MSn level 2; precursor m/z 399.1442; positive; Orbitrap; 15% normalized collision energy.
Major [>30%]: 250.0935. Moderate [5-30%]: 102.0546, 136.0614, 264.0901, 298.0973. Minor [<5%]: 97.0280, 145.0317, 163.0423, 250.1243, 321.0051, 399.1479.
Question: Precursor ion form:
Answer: [M]+
Question: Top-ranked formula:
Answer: C15H23N6O5S+
Question: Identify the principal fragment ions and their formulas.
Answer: 298.0973 C11H16N5O3S+; 264.0901 C10H18NO5S+; 250.0935 C10H12N5O3+; 136.0614 C5H6N5+; 102.0546 C4H8NO2+; 97.0280 C5H5O2+
Question: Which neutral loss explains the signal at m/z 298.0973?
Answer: C4H7NO2
Question: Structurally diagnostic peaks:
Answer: 136.0614 = protonated adenine
Question: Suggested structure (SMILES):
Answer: C[S+](CCC(N)C(=O)O)CC1OC(n2cnc3c(N)ncnc32)C(O)C1O
Question: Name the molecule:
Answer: S-adenosyl-L-methionine
Question: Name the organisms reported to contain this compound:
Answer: Homo sapiens, Arabidopsis thaliana
